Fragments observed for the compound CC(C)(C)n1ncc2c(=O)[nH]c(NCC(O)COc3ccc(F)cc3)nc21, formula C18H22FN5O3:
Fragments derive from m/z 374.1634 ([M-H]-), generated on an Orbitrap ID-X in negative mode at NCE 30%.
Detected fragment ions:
          peak_mz RelativeIntensity        Annotation
=====================================================
         111.0247              0.43           C6H4FO-
         191.0940              0.03         C9H11N4O-
         206.0682              0.08         C8H8N5O2-
         232.1199              0.09        C11H14N5O-
         244.1202              0.03        C12H14N5O-
         262.1307              1.00       C12H16N5O2-
